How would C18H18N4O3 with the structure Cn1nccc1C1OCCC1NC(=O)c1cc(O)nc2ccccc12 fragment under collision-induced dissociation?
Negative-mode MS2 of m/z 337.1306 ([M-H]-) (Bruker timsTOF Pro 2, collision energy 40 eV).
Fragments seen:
{116.051, 22} <C8H6N->; {144.046, 100} <C9H6NO->
Collision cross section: 181.2
